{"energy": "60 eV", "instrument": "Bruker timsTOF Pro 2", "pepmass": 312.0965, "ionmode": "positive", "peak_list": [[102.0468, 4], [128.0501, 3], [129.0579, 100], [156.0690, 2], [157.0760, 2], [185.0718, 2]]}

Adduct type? [M+H]+
Empirical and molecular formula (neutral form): C14H12F3N3O2
Annotated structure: O=C(CNC(=O)c1ccnc2ccccc12)NCC(F)(F)F
